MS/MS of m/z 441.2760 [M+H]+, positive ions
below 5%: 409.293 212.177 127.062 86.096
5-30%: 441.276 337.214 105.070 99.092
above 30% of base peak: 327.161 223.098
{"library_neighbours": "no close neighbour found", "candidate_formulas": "C27H32N6 (-0.3 ppm), C22H42ClFO5 (-4.0 ppm), C18H40N4O6S (+4.2 ppm); 37 CHNOPSFCl formulas within 5 ppm", "formula": "C27H32N6", "class": "Pyrroles / Substituted pyrroles", "smiles": "CCN1CCN(Cc2ccc(-c3cc4c(NC(C)c5ccccc5)ncnc4[nH]3)cc2)CC1", "instrument": "Orbitrap ID-X", "collision_energy": "30% (normalized)"}
